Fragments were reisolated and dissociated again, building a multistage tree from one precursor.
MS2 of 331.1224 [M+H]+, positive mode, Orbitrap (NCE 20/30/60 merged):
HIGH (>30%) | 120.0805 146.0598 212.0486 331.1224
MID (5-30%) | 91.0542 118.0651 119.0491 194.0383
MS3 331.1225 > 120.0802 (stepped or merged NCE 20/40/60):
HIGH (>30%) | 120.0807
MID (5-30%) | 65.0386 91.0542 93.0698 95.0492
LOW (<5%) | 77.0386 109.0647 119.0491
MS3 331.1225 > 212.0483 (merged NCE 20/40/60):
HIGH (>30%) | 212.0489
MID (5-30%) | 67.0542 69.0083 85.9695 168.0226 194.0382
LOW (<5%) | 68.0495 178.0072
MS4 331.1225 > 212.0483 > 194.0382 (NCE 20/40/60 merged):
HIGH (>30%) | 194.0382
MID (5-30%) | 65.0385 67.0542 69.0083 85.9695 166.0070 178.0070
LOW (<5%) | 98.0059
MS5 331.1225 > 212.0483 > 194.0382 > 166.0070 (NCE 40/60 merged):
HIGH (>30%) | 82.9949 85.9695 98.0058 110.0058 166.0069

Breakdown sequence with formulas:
C16H19N4O2S+ -(C8H9N3O2S)-> C8H10N+
C16H19N4O2S+ -(C8H9N)-> C8H10N3O2S+ -(H2O)-> C8H8N3OS+ -(C2H4)-> C6H4N3OS+
Formula	C16H18N4O2S
Smiles	O=C(Nc1nnc(C2CCOCC2)s1)N1Cc2ccccc2C1
